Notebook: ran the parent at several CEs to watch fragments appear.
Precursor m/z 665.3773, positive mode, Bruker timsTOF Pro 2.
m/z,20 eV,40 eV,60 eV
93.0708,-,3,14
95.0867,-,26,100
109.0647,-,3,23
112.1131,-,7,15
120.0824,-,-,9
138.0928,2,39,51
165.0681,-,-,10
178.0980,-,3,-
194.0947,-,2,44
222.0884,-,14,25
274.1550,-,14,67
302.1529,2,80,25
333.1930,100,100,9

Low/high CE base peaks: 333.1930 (C17H25N4O3+) / 95.0867 (C7H11+).
{"adduct": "[2M+H]+", "fragments": "333.1930 C17H25N4O3+; 222.0884 C10H12N3O3+; 138.0928 C8H12NO+; 112.1131 C7H14N+; 109.0647 C7H9O+; 95.0867 C7H11+; 93.0708 C7H9+", "formula": "C17H24N4O3", "smiles": "CN1C(=O)COC(C(=O)N2CCC3(CCC3)C2)C1c1cnn(C)c1"}
